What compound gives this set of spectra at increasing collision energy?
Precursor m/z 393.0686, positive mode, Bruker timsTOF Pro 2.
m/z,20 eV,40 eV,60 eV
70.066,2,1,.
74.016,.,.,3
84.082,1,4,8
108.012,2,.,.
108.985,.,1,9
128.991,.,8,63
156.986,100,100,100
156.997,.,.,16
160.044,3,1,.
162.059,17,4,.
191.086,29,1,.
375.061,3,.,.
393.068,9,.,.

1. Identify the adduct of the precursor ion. [M+H]+
2. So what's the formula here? C15H18ClFN2O5S
3. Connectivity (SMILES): CS(=O)(=O)N1CCC(N(CC(=O)O)C(=O)c2ccc(F)cc2Cl)CC1
4. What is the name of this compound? 2-[1-(2-chloro-4-fluorophenyl)-N-(1-methanesulfonylpiperidin-4-yl)formamido]acetic acid
